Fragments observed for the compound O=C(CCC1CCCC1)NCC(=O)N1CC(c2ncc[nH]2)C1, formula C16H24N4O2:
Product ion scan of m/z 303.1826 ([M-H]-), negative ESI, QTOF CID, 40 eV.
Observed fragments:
# LARGE
93.0461,122.0722
# MEDIUM
99.0567,179.0945,180.1021
# SMALL
73.0413,107.0490
